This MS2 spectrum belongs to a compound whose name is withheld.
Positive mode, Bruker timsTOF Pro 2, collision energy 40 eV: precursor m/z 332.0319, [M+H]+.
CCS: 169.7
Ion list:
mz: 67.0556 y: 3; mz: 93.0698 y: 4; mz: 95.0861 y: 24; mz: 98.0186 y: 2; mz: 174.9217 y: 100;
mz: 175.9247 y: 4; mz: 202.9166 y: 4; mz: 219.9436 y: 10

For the [M+H]+ case the neutral comes to 332.0319 - 1.0073 = 331.0246 Da.
The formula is C13H18BrNO2S (+1.4 ppm, RDBE 5).
Identify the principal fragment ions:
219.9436 C6H7BrNOS+, loss of C7H12O
202.9166 C6H4BrOS+, loss of C7H15NO
174.9217 C5H4BrS+, loss of C8H15NO2
95.0861 C7H11+, loss of C6H8BrNO2S
93.0698 C7H9+, loss of C6H10BrNO2S
Here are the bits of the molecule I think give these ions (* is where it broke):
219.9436 *NC(=O)Cc1cscc1Br
202.9166 *C(=O)Cc1cscc1Br
174.9217 *Cc1cscc1Br
95.0861 *CC1CCC(*)CC1
So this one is 2-(4-bromothiophen-3-yl)-N-[(1r,4r)-4-(hydroxymethyl)cyclohexyl]acetamide, C13H18BrNO2S, with SMILES O=C(Cc1cscc1Br)NC1CCC(CO)CC1.
